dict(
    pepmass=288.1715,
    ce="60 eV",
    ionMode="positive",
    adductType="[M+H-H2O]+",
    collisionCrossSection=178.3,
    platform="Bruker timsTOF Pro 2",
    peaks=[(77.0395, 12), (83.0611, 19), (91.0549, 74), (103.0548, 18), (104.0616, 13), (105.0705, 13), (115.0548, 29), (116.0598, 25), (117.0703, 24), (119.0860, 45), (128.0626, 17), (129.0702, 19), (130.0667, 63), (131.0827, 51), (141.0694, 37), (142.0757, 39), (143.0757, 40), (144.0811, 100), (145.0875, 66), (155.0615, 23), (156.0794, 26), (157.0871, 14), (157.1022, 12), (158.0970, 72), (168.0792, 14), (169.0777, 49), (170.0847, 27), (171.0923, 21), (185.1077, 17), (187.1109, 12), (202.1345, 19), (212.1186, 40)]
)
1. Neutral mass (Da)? 305.1739
2. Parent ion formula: C16H22N3O2+
3. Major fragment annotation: 212.1186 C13H14N3+, 158.0970 C11H12N+, 145.0875 C10H11N+, 144.0811 C10H10N+, 131.0827 C5H11N2O2+, 130.0667 C9H8N+, 119.0860 C9H11+, 91.0549 C7H7+
4. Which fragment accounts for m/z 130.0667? C9H8N+
5. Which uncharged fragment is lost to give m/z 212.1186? C3H8O2
6. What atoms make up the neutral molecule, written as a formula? C16H23N3O3
7. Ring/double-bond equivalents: 7
8. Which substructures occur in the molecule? carboxylic acid, amide, tertiary amine, aniline nitrogen, benzene ring, piperidine
9. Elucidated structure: Cc1cccc(NC2CCN(CC(=O)NCC(=O)O)CC2)c1
10. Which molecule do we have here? 2-(2-{4-[(3-methylphenyl)amino]piperidin-1-yl}acetamido)acetic acid
